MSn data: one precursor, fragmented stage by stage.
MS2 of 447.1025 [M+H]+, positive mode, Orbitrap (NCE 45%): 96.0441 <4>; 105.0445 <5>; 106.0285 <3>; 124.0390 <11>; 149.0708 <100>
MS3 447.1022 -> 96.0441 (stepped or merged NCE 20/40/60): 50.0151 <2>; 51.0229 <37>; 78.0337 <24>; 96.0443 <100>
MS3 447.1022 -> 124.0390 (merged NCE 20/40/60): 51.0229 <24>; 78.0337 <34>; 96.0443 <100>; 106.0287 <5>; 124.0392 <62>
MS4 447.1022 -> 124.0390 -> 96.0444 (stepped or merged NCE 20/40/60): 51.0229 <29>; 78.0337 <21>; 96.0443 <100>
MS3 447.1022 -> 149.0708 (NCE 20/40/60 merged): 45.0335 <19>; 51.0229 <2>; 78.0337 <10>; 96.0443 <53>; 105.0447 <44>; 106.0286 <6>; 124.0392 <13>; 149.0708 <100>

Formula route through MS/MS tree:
C20H24BrN4O3+ -(C15H18BrN3O2)-> C5H6NO+
C20H24BrN4O3+ -(C14H18BrN3O)-> C6H6NO2+ -(CO)-> C5H6NO+
C20H24BrN4O3+ -(C12H15BrN2O2)-> C8H9N2O+
Formula	C20H23BrN4O3
Smiles	O=C(NCCN1CCN(C(=O)COc2ccc(Br)cc2)CC1)c1ccccn1
